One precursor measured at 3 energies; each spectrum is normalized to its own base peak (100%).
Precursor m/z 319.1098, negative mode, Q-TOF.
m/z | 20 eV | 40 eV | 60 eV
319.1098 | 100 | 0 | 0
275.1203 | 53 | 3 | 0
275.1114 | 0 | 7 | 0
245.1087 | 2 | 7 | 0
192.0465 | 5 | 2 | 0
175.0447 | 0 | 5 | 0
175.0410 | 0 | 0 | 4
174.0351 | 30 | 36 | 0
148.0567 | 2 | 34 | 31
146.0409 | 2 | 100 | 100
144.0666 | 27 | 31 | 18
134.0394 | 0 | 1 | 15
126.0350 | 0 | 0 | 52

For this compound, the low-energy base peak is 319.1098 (C16H16FN2O4-) and the high-energy base peak is 146.0409 (C9H5FN-).
Precursor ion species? [M-H]-. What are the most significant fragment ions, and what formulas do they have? 275.1203 C15H16FN2O2-, 148.0567 C9H7FN-, 146.0409 C9H5FN-, 144.0666 C6H10NO3-, 134.0394 C8H5FN-, 126.0350 C9H4N-. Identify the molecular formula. C16H17FN2O4. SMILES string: O=C(O)CC1CN(C(=O)Cc2c[nH]c3cc(F)ccc23)CCO1. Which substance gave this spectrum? 2-{4-[2-(6-fluoro-1H-indol-3-yl)acetyl]morpholin-2-yl}acetic acid.
